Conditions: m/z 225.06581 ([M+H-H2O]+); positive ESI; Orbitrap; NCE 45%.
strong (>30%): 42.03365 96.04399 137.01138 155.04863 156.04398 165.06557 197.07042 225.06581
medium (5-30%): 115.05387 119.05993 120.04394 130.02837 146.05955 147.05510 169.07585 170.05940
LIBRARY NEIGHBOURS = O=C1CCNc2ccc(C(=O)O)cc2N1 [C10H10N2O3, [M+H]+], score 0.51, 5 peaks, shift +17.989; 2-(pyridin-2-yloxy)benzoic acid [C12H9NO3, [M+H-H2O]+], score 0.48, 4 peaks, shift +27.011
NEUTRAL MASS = 242.0691
CANDIDATE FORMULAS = C13H10N2O3 (-0.2 ppm), C11H12F2N2S (+0.7 ppm), C6H16ClN4O2P (-3.5 ppm), C8H13F3N2OS (-4.0 ppm), C7H11N6O2P (+4.1 ppm); 11 CHNOPSFCl formulas within 5 ppm
FORMULA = C13H10N2O3
FRAGMENTS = 197.07042 C12H9N2O+, 169.07585 C11H9N2+
NEUTRAL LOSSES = CO (carbon monoxide) to 197.07042
NAME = 3-(1-benzofuran-3-yl)-1-methyl-1H-pyrazole-4-carboxylic acid
SMILES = Cn1cc(C(=O)O)c(-c2coc3ccccc23)n1
